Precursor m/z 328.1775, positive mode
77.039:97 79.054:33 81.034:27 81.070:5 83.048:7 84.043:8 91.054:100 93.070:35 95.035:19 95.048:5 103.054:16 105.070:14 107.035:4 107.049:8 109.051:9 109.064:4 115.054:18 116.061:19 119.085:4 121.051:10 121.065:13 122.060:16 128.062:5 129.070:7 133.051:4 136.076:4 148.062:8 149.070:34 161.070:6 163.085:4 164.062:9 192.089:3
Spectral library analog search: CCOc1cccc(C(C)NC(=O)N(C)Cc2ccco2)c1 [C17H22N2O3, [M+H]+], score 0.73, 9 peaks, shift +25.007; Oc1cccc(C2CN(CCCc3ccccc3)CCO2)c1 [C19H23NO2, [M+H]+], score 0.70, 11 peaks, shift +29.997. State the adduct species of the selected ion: [M+H]+. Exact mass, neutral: 327.1695. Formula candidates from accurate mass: C17H21N5O2 (+2.1 ppm), C14H31ClNO3P (-8.5 ppm), C15H31Cl2NO2 (-9.1 ppm), C15H20F3N5 (+9.6 ppm); 30 CHNOPSFCl formulas within 10 ppm. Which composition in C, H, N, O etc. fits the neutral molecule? C17H21N5O2. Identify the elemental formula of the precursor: C17H22N5O2+. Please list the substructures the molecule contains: methoxy, piperidine, furan, pyrimidine. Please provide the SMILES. COCc1cc(N2CCC(C)CC2c2ccco2)n2ncnc2n1. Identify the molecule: 2-(furan-2-yl)-1-[5-(methoxymethyl)-[1,2,4]triazolo[1,5-a]pyrimidin-7-yl]-4-methylpiperidine. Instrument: Bruker timsTOF Pro 2. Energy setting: 60 eV. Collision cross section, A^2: 177.3.
